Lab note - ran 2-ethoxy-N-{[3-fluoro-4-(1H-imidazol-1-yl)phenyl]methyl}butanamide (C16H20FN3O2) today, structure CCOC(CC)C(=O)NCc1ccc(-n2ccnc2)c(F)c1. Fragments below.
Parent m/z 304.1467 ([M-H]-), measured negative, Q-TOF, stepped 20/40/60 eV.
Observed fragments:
30-100%:
141.046 [C9H5N2-] 161.051 [C9H6FN2-] 304.151 [C16H19FN3O2-]
5-30%:
91.029 98.003 276.117 [C14H15FN3O2-]
0-5%:
114.036 278.048
